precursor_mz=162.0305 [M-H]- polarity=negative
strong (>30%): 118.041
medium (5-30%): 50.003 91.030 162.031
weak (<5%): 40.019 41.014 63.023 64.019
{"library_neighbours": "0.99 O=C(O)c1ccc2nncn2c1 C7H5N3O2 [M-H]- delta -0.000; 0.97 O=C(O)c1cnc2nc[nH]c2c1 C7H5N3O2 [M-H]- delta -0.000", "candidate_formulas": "C7H5N3O2 (-2.5 ppm)", "formula": "C7H5N3O2", "neutral_losses": "CO2 (carbon dioxide) to 118.041", "smiles": "O=C(O)c1cccc2nncn12", "name": "[1,2,4]TRIAZOLO[4,3-A]PYRIDINE-5-CARBOXYLIC ACID", "instrument": "Orbitrap ID-X", "collision_energy": "merged NCE 15/20/60"}
